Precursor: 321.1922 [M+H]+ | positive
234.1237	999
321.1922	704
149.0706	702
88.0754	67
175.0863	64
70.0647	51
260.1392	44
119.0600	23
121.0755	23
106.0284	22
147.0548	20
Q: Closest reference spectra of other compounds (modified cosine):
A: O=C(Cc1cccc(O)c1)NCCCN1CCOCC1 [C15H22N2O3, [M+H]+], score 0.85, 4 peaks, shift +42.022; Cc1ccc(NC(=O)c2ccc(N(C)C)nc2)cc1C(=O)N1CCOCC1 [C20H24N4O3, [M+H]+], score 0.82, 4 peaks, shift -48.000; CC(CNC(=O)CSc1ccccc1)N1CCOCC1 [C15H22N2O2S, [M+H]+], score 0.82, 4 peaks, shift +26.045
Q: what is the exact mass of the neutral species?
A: 320.1848
Q: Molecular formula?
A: C16H24N4O3
Q: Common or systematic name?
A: 2-{4-[5-(4-morpholinylcarbonyl)-2-pyridinyl]-1-piperazinyl}ethanol
Q: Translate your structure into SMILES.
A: O=C(c1ccc(N2CCN(CCO)CC2)nc1)N1CCOCC1
Q: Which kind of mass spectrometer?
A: Orbitrap ID-X
Q: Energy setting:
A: merged NCE 20/30/60
